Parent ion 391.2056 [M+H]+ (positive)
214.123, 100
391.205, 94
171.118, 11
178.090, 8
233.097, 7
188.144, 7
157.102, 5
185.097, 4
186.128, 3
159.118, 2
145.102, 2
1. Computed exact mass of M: 390.1977
2. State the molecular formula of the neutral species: C21H30N2O3S
3. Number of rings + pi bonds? 8
4. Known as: 4-(3,5-dimethylphenyl)-N-(4-methanesulfonylcyclohexyl)-1,2,3,6-tetrahydropyridine-1-carboxamide
5. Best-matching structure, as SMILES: Cc1cc(C)cc(C2=CCN(C(=O)NC3CCC(S(C)(=O)=O)CC3)CC2)c1
6. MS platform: Bruker timsTOF Pro 2
7. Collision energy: 20 eV
8. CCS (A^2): 207.0
